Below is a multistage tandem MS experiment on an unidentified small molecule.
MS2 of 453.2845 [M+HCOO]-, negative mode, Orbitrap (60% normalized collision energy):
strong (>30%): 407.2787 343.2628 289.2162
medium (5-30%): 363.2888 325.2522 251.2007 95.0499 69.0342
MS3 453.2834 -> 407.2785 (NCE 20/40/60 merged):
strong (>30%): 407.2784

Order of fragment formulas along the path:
C25H41O7- -(CH2O2)-> C24H39O5-
{"formula": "C24H40O5", "class": "Steroids and steroid derivatives / Bile acids, alcohols and derivatives", "smiles": "CC(CCC(=O)O)C1CCC2C3C(O)CC4CC(O)CCC4(C)C3CC(O)C12C", "name": "cholic acid"}
